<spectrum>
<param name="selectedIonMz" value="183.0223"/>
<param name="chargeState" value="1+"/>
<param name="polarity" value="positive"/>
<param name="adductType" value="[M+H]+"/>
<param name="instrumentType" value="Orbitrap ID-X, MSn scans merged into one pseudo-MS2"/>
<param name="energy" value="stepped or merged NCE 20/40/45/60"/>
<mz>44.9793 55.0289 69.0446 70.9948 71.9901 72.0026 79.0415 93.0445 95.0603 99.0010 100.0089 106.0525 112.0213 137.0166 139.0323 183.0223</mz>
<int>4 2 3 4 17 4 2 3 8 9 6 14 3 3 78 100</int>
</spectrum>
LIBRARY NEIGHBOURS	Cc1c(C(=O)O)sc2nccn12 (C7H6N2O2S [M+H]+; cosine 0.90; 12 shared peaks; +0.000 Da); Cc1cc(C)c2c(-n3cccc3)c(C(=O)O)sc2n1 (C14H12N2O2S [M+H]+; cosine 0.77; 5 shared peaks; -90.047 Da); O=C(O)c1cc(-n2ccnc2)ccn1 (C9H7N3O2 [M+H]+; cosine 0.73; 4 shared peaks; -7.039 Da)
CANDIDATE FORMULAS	C7H6N2O2S (+0.1 ppm), C6H8ClFO3 (+2.3 ppm), C7H3F5 (-2.6 ppm), C5H8FO4P (+3.3 ppm)
FORMULA	C7H6N2O2S
PRECURSOR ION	C7H7N2O2S+
RDBE	6
GROUPS	carboxylic acid; imidazole; thiazole
SMILES	OC(=O)c1cnc2scc(C)n12
